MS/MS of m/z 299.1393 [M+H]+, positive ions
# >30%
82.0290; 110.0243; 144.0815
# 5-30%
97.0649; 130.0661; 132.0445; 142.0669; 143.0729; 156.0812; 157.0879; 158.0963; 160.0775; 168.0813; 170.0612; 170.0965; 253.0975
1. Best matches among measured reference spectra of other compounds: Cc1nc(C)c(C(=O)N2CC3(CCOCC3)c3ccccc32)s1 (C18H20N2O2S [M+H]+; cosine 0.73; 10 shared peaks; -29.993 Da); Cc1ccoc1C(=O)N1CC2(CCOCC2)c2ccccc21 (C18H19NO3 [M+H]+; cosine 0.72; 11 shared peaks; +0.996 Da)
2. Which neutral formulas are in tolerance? C17H18N2O3 (+0.9 ppm), C11H19N6O2P (+4.4 ppm), C16H23ClO3 (-5.2 ppm), C8H23N6O2PS (-6.9 ppm); 34 CHNOPSFCl formulas within 10 ppm
3. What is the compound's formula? C17H18N2O3
4. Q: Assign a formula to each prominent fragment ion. 156.0812 C11H10N+, 144.0815 C10H10N+, 130.0661 C9H8N+, 110.0243 C5H4NO2+, 82.0290 C4H4NO+
5. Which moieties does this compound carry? amide, benzene ring
6. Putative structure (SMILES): Cc1cc(C(=O)N2CC3(CCOCC3)c3ccccc32)on1
7. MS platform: Bruker timsTOF Pro 2
8. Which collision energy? 40 eV
9. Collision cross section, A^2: 169.1
